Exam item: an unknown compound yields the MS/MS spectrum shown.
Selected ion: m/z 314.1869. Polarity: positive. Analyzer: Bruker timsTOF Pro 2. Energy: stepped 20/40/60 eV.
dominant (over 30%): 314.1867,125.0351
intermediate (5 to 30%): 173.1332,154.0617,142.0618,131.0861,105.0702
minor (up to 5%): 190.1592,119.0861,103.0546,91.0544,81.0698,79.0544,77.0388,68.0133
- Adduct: [M+H]+
- Chemical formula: C18H23N3O2
- Name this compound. 1-methyl-3-{2-methyl-2-[(3-methylphenyl)methyl]pyrrolidine-1-carbonyl}-1H-pyrazol-5-ol
- Molecular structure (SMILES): Cc1cccc(CC2(C)CCCN2C(=O)c2cc(O)n(C)n2)c1
